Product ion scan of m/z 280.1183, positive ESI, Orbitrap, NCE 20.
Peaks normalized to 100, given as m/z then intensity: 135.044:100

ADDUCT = [M+H]+
CANDIDATE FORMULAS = C14H17NO5 (+1.3 ppm), C7H15ClFN9 (-4.6 ppm), C8H18N5O4P (+5.0 ppm); 10 CHNOPSFCl formulas within 5 ppm
FORMULA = C14H17NO5
PRECURSOR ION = C14H18NO5+
FRAGMENTS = 135.044 C8H7O2+
DIAGNOSTIC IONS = 135.044 = methylenedioxybenzyl or methoxybenzoyl
RDBE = 7
GROUPS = carboxylic acid; amide; methoxy; benzene ring; morpholine
SMILES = COc1ccccc1C(=O)N1CCOCC1CC(=O)O
